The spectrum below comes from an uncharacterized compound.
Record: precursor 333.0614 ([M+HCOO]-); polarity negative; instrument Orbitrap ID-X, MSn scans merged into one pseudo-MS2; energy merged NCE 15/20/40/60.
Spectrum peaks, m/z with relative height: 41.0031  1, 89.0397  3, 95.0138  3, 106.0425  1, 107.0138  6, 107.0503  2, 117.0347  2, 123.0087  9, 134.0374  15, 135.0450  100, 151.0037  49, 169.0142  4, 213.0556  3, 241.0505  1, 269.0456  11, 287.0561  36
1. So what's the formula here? C15H12O6
2. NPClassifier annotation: Shikimates and Phenylpropanoids > Flavonoids > Flavanones
3. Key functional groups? ketone, phenol, benzene ring
4. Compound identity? Isookanin
5. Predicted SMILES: O=C1CC(c2ccc(O)c(O)c2)Oc2c1ccc(O)c2O
